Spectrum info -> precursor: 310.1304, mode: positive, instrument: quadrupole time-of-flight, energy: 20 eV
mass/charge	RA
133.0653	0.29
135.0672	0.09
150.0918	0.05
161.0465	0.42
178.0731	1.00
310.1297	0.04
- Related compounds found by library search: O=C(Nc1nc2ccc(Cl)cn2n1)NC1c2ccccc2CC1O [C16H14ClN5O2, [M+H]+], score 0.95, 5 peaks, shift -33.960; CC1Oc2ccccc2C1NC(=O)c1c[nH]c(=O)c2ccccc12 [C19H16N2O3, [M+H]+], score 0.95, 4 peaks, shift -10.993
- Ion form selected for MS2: [M+H]+
- Possible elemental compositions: C8H17ClFN9O (+0.8 ppm), C16H15N5O2 (+1.8 ppm), C16H23NOS2 (+3.3 ppm), C11H15F4N5O (+6.0 ppm), C7H18F3N5O5 (-9.3 ppm); 32 CHNOPSFCl formulas within 10 ppm
- Formula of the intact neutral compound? C16H15N5O2
- Please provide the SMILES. O=C(Nc1nc2ccccn2n1)NC1c2ccccc2CC1O
- Compound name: 3-[(1S,2R)-2-hydroxy-2,3-dihydro-1H-inden-1-yl]-1-{[1,2,4]triazolo[1,5-a]pyridin-2-yl}urea
